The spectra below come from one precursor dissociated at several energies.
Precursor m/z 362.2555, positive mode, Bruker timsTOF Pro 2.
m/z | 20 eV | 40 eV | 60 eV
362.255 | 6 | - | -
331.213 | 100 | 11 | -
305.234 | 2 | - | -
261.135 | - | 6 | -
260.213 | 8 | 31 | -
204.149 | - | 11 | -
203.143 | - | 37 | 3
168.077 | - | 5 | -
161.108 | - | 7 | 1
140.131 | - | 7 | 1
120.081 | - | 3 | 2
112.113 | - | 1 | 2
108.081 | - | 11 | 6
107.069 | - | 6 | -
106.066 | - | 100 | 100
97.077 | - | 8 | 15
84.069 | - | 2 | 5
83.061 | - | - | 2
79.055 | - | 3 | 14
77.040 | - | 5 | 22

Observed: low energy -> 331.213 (C18H27N4O2+) base peak; high energy -> 106.066 (C7H8N+) base peak.
Adduct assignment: [M+H]+. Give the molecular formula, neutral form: C19H31N5O2. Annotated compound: 1-{2-[2-(butan-2-yl)-4-[(6-methylpyridin-3-yl)methyl]piperazin-1-yl]acetyl}-3-methylurea. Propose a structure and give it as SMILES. CCC(C)C1CN(Cc2ccc(C)nc2)CCN1CC(=O)NC(=O)NC.
